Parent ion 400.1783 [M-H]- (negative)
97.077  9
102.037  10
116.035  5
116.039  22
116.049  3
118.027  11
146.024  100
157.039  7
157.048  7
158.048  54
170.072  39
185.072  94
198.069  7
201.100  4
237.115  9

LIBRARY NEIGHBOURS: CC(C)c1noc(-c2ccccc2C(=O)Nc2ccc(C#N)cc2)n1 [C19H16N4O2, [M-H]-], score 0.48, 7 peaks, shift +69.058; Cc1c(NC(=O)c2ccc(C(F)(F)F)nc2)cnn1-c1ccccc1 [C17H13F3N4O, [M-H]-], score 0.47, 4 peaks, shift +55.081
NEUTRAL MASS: 401.1852
FORMULA: C23H23N5O2
SMILES: Cn1ccnc1-c1cccc(NC(=O)c2ccccc2-c2nc(C(C)(C)C)no2)c1
INSTRUMENT: Bruker timsTOF Pro 2
COLLISION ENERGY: 60 eV
CCS: 201.7
